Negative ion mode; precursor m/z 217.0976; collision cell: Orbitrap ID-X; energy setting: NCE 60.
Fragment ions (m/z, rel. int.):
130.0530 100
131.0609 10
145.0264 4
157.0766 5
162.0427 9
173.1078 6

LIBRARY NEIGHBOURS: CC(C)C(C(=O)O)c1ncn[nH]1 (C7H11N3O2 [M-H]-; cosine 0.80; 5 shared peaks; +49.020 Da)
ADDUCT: [M-H]-
NEUTRAL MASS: 218.1055
FORMULA: C12H14N2O2
FRAGMENTS: 173.1078 C11H13N2-, 157.0766 C10H9N2-, 131.0609 C8H7N2-, 130.0530 C8H6N2-
SMILES: CC(C)(Cc1nc2ccccc2[nH]1)C(=O)O
